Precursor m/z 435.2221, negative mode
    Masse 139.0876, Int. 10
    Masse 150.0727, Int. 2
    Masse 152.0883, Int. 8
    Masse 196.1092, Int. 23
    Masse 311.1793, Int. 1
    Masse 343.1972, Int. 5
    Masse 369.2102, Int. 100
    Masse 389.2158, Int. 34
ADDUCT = [M+HCOO]-
FORMULA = C18H29F3N4O2
NAME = N-{1-[(methylcarbamoyl)methyl]piperidin-4-yl}-9-(trifluoromethyl)-6-azaspiro[3.5]nonane-6-carboxamide
SMILES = C1CN(CC(=O)NC)CCC1NC(=O)N1CCC(C(F)(F)F)C2(CCC2)C1
INSTRUMENT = Bruker timsTOF Pro 2
COLLISION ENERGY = 40 eV
CCS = 201.8
